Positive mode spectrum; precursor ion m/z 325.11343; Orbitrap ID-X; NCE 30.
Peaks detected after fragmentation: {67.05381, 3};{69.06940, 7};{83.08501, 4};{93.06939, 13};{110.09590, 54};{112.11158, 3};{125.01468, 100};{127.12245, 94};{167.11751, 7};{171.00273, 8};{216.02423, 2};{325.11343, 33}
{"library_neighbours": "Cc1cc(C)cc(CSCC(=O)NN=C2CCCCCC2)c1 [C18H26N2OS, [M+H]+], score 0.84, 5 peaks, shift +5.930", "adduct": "[M+H]+", "formula": "C16H21ClN2OS", "fragments": "127.12245 C7H15N2+, 125.01468 C7H6Cl+, 110.09590 C7H12N+", "groups": "amide; thioether; benzene ring; aryl chloride", "smiles": "O=C(CSCc1ccccc1Cl)NN=C1CCCCCC1"}
